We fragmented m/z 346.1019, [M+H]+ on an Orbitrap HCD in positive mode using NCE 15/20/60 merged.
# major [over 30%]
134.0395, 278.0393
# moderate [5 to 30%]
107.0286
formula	C17H16FN3O2S
smiles	N#Cc1ccc(F)c(CSc2nc(O)cc(=O)n2C2CCCC2)c1
